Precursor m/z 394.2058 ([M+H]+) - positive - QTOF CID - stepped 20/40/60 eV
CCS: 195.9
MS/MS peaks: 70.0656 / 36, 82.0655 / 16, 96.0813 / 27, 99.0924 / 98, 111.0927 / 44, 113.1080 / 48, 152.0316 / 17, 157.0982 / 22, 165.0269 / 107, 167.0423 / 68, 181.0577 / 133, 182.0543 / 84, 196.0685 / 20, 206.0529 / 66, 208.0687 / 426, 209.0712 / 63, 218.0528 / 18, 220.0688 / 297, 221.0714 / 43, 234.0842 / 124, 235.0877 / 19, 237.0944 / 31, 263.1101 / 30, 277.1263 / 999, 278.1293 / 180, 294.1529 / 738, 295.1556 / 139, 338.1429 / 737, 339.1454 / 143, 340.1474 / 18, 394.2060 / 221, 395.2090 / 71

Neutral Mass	393.1976
Precursor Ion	C19H26F2N5O2+
Neutral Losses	C4H8 (butene) to 338.1429; C5H8O2 (C5H8O2 (Boc group as isobutene + CO2)) to 294.1529
Formula	C19H25F2N5O2
Smiles	CN1CCN(c2ncnc3cc(F)c(F)cc23)C(CNC(=O)OC(C)(C)C)C1
